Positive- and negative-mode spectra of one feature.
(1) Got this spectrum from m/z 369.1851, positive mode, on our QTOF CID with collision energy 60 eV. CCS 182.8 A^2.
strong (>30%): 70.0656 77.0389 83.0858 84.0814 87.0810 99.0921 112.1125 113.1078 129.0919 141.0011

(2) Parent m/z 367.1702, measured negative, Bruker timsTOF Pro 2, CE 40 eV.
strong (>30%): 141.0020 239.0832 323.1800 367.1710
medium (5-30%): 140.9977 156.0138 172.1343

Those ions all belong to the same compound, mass 368.1778 from 369.1851 as [M+H]+, 368.1775 from 367.1702 as [M-H]-.
Question: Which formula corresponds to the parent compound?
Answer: C18H28N2O4S
Question: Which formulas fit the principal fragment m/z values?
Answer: from the [M+H]+ precursor, 113.1078 C6H13N2+; 99.0921 C5H11N2+; 87.0810 C5H11O+; 83.0858 C6H11+; 77.0389 C6H5+
Question: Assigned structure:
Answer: CC(C)(CCN1CCCN(S(=O)(=O)c2ccccc2)CC1)CC(=O)O
